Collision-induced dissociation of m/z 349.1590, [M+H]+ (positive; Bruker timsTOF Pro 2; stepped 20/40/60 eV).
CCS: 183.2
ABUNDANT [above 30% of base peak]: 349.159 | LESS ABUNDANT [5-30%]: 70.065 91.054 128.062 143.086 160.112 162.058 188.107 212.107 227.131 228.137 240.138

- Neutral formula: C18H24N2O3S
- Detected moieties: sulfonamide; benzene ring; pyrrolidine
- Give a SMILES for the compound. CCS(=O)(=O)N1CCCC1c1nc(-c2ccccc2)c(C(C)C)o1
